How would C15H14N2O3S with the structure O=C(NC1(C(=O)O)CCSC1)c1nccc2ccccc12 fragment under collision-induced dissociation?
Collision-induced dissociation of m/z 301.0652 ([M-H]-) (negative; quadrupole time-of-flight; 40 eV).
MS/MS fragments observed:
128.0509 <0.66> [C9H6N-]; 142.0665 <1.00>; 170.0614 <0.23>; 183.0937 <0.03> [C12H11N2-]; 196.0649 <0.04> [C12H8N2O-]; 211.0883 <0.56> [C13H11N2O-]
